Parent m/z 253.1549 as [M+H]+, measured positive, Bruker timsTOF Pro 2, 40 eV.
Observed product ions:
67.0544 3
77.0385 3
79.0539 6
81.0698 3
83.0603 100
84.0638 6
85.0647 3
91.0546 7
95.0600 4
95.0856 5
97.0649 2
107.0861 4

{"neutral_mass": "252.1474", "precursor_ion": "C13H21N2O3+", "fragments": "107.0861 C8H11+, 95.0856 C7H11+, 91.0546 C7H7+, 83.0603 C4H7N2+, 79.0539 C6H7+", "formula": "C13H20N2O3", "rdbe": "5", "groups": "carboxylic acid, pyrazole", "smiles": "Cc1cnn(C(C)(CC2CCOCC2)C(=O)O)c1"}
